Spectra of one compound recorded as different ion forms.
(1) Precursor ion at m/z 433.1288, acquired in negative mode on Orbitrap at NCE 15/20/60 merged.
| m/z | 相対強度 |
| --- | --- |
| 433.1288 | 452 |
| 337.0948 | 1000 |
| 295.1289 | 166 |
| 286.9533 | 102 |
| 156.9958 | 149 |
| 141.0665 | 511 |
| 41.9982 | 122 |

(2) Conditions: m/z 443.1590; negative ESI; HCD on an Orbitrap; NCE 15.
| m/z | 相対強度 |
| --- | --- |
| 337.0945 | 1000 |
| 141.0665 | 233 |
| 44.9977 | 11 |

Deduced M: 398.1594 from 433.1288 as [M+Cl]-, 398.1608 from 443.1590 as [M+HCOO]-.
Question: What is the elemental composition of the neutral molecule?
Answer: C19H27ClN2O5
Question: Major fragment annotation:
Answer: from the [M+Cl]- precursor, 337.0948 C16H18ClN2O4-; 141.0665 C6H9N2O2-; 41.9982 CNO-
Question: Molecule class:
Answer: Peptidomimetics / Hybrid peptides
Question: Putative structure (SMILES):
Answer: COC(=O)CC(NC(=O)C(NC(=O)OC(C)C)C(C)C)c1ccc(Cl)cc1
Question: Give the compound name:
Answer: (S,S)-Valifenalate
